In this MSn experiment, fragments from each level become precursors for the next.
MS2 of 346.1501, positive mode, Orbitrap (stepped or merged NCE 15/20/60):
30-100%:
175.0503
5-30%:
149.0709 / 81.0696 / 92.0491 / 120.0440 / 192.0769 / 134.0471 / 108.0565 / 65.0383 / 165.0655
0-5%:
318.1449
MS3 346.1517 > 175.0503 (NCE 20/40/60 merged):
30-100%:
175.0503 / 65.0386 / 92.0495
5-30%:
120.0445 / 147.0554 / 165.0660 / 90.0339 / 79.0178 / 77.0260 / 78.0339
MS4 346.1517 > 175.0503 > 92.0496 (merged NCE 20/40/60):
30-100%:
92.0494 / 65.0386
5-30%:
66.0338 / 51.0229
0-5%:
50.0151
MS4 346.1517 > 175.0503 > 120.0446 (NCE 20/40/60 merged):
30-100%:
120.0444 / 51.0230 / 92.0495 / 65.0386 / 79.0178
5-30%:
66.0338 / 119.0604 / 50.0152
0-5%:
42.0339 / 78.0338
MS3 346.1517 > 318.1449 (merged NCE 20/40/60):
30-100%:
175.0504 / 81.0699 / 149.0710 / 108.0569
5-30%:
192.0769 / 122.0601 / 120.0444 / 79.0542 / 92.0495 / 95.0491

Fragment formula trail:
C16H20N5O4+ -(N2)-> C16H20N3O4+
1. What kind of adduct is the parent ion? [M+H]+
2. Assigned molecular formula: C16H19N5O4
3. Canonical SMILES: C(=O)(NC1CCC(C(=O)O)CC1)c1ccc(OC)c(-n2cnnn2)c1
